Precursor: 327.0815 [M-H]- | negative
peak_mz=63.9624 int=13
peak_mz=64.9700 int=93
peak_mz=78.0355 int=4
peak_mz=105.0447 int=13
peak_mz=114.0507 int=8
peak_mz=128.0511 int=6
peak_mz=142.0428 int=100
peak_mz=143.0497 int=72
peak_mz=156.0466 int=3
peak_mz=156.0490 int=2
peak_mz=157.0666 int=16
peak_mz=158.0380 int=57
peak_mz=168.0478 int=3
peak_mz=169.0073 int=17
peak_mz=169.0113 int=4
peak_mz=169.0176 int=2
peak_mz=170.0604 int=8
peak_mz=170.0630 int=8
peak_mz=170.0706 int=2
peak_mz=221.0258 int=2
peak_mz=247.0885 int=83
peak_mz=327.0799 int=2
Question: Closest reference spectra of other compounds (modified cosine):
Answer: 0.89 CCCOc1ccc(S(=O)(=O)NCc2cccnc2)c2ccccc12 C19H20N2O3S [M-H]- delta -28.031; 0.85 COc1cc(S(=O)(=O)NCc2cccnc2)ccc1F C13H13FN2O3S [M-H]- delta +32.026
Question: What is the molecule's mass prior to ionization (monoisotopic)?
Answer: 328.0882
Question: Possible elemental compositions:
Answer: C15H10F2N6O (+1.1 ppm), C14H17FN2O4S (-1.6 ppm), C11H15F3N2O6 (+1.7 ppm), C17H16N2O3S (+1.9 ppm), C16H19Cl2FN2 (-6.6 ppm); 78 CHNOPSFCl formulas within 10 ppm
Question: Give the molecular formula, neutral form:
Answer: C17H16N2O3S
Question: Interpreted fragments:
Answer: 169.0073 C6H5N2O2S-; 157.0666 C11H9O-; 142.0428 C10H6O-; 64.9700 HO2S-; 63.9624 O2S-
Question: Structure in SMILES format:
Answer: COc1ccc(S(=O)(=O)NCc2cccnc2)c2ccccc12
Question: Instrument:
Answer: Bruker timsTOF Pro 2
Question: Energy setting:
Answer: 40 eV
Question: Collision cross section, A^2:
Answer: 175.8
